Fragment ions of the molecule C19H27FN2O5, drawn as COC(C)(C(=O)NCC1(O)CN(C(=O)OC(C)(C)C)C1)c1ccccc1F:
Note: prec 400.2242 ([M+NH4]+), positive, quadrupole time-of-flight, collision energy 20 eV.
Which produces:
mz,intensity,formula
129.0655,100,C5H9N2O2+
133.0071,12,
295.1094,77,C14H16FN2O4+
327.1378,9,C15H20FN2O5+
Collision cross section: 276.2
